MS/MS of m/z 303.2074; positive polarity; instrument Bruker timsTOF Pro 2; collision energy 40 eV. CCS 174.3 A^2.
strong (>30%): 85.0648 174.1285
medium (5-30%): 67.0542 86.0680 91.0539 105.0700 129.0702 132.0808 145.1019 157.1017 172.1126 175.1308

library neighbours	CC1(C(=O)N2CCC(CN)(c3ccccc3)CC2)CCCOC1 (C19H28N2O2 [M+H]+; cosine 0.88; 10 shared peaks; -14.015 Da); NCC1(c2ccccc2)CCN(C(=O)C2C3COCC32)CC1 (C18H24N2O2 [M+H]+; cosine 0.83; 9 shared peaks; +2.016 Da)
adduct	[M+H]+
formula	C18H26N2O2
precursor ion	C18H27N2O2+
fragments	174.1285 C12H16N+; 145.1019 C11H13+; 132.0808 C9H10N+; 129.0702 C10H9+; 105.0700 C8H9+; 91.0539 C7H7+; 85.0648 C5H9O+; 67.0542 C5H7+
rdbe	7
smiles	O1CCCCC1C(=O)N1CCC(CN)(c2ccccc2)CC1
